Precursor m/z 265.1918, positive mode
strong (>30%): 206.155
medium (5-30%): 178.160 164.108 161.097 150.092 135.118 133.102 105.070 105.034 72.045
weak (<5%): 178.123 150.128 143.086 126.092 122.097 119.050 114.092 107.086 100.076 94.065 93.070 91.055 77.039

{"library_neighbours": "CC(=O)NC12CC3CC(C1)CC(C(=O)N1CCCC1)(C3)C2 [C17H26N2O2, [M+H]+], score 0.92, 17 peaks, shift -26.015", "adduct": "[M+H]+", "formula": "C15H24N2O2", "precursor_ion": "C15H25N2O2+", "groups": "amide", "smiles": "CC(=O)NC12CC3CC(C1)CC(C(=O)N(C)C)(C3)C2", "instrument": "Bruker timsTOF Pro 2", "collision_energy": "40 eV", "ccs": "159.2"}
